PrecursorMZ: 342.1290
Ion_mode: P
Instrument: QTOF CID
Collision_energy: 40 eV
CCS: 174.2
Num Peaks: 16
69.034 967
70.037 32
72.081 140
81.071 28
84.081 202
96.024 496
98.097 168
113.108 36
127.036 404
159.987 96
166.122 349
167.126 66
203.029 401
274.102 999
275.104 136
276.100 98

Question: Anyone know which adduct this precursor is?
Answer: [M+H]+
Question: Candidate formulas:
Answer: C15H17F6NO (+0.9 ppm), C15H20FN3O3S (+2.3 ppm), C10H15N9O5 (+6.2 ppm), C9H20ClF4N5O2 (-7.2 ppm); 64 CHNOPSFCl formulas within 10 ppm
Question: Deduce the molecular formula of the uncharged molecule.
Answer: C15H20FN3O3S
Question: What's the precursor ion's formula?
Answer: C15H21FN3O3S+
Question: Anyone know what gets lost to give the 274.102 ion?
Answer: C4H4O
Question: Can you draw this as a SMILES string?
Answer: Fc1cncc(S(=O)(=O)N2CCN(C(=O)C3CC3)CC2(C)C)c1
